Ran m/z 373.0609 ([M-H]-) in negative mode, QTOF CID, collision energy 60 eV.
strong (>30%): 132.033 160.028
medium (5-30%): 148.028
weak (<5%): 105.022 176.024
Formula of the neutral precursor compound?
C16H14N4O5S
Annotated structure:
CNC(=O)c1ccc(NS(=O)(=O)c2ccc3[nH]c(=O)c(=O)[nH]c3c2)cc1
